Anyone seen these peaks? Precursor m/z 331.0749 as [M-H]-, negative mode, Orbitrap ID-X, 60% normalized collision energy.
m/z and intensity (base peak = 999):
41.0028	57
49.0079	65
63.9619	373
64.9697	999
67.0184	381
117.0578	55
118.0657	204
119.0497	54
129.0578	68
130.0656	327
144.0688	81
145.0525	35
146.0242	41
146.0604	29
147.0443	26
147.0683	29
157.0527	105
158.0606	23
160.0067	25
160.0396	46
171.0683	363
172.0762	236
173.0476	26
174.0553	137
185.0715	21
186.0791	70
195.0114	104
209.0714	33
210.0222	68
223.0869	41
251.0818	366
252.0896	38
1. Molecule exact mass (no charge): 332.0831
2. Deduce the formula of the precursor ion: C16H15N2O4S-
3. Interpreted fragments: 172.0762 C11H10NO-; 130.0656 C9H8N-; 67.0184 C4H3O-; 64.9697 HO2S-; 63.9619 O2S-
4. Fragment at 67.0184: C4H3O-
5. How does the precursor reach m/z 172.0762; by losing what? C5H5NO3S
6. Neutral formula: C16H16N2O4S
7. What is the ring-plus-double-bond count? 10
8. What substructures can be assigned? sulfonamide, benzene ring, furan
9. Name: 4-(3,5-DIMETHYL-1,2-OXAZOL-4-YL)-N-[(FURAN-2-YL)METHYL]BENZENE-1-SULFONAMIDE
10. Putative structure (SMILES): Cc1noc(C)c1-c1ccc(S(=O)(=O)NCc2ccco2)cc1
